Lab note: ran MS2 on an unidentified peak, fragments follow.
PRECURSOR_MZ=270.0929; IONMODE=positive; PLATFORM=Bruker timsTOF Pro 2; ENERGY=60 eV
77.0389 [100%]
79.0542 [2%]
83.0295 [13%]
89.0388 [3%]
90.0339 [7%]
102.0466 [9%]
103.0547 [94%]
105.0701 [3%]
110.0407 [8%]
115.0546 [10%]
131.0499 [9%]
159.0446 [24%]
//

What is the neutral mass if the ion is [M+H]+? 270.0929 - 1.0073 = 269.0856 Da.
Of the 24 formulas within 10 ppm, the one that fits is C16H12FNO2 (+1.5 ppm, RDBE 11).
Sub-formulas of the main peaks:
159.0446 C10H7O2+, loss of C6H6FN
115.0546 C9H7+, loss of C7H6FNO2
110.0407 C6H5FN+, loss of C10H8O2
103.0547 C8H7+, loss of C8H6FNO2
102.0466 C8H6+, loss of C8H7FNO2
90.0339 C6H4N+, loss of C10H9FO2
89.0388 C7H5+, loss of C9H8FNO2
77.0389 C6H5+, loss of C10H8FNO2; phenyl
Which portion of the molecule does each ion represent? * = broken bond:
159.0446 *C(=O)c1oc2ccccc2c1C
110.0407 *Nc1ccccc1F
90.0339 *Nc1ccccc1*
77.0389 *c1ccccc1*
The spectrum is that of N-(2-fluorophenyl)-3-methyl-1-benzofuran-2-carboxamide, C16H12FNO2, SMILES Cc1c(C(=O)Nc2ccccc2F)oc2ccccc12.
